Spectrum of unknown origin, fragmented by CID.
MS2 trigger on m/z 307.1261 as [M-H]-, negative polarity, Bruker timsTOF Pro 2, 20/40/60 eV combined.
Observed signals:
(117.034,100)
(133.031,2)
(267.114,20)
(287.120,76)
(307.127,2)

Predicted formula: C16H18F2N2O2
Candidate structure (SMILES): O=C(NCC1CCCN1CC(F)F)c1coc2ccccc12
So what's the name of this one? N-{[1-(2,2-difluoroethyl)pyrrolidin-2-yl]methyl}-1-benzofuran-3-carboxamide
